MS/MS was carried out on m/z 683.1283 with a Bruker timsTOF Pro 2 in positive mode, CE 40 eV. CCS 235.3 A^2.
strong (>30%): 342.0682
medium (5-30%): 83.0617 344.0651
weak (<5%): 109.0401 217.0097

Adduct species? [2M+H]+. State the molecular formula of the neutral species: C14H16ClN3O3S. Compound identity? N-{[3-chloro-5-(ethanesulfonyl)phenyl]methyl}-1-methyl-1H-pyrazole-4-carboxamide. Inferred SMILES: c1nn(C)cc1C(=O)NCc1cc(Cl)cc(S(=O)(=O)CC)c1.
